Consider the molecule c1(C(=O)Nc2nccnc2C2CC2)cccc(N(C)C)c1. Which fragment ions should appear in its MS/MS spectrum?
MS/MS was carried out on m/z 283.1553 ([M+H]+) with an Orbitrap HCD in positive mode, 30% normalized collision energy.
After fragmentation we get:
large (over 30%): 148.0759 | medium (5 to 30%): 120.0810 / 138.0916 / 265.1454
